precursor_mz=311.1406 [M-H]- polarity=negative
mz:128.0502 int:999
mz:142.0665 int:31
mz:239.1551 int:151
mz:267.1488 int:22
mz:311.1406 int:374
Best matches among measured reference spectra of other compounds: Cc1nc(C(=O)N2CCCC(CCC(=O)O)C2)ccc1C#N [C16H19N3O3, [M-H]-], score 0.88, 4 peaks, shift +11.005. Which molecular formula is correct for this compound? C18H20N2O3. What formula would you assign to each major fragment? 239.1551 C16H19N2-; 128.0502 C9H6N-. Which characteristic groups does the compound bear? carboxylic acid, amide, benzene ring, pyridine. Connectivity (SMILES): C(=O)(c1cccc2cccnc12)N(CC(=O)O)C1CCCCC1. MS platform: Bruker timsTOF Pro 2. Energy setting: 20/40/60 eV combined. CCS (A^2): 202.7.
